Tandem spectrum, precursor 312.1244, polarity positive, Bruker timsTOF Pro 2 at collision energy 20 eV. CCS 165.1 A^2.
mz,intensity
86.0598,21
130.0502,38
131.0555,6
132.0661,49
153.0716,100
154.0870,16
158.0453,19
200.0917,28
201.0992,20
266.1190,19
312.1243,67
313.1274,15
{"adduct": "[M+H]+", "formula": "C15H18FNO5", "precursor_ion": "C15H19FNO5+", "fragments": "200.0917 C9H14NO4+, 153.0716 C9H10FO+, 132.0661 C5H10NO3+, 130.0502 C5H8NO3+, 86.0598 C4H8NO+", "smiles": "CCC(Oc1ccccc1F)C(=O)N1CCOC(C(=O)O)C1"}
